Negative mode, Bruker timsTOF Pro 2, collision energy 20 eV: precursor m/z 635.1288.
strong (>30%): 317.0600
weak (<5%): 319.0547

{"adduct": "[2M-H]-", "formula": "C15H14N2O4S"}
